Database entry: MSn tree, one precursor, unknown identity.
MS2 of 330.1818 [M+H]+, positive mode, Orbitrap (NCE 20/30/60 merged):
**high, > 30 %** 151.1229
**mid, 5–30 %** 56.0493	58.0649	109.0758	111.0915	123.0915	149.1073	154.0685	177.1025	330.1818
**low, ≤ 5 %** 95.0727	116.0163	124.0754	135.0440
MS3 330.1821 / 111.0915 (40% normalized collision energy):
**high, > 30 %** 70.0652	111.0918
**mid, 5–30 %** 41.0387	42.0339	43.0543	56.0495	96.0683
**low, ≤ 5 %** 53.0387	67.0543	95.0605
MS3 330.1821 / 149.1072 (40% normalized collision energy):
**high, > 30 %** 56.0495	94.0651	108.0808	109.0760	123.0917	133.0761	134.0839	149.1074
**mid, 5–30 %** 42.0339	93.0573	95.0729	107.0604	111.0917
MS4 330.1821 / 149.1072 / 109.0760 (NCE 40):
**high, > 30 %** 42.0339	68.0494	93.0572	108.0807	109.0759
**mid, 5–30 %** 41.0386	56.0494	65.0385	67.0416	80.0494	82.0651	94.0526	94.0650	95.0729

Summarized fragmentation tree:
C18H24N3O3+, minus C12H13NO3 gives C6H11N2+
C18H24N3O3+, minus C9H11NO3 gives C9H13N2+, minus C3H4 gives C6H9N2+
FORMULA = C18H23N3O3
SMILES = CCC(NC(=O)Cc1cccc(C(=O)O)c1)c1c(C)nn(C)c1C
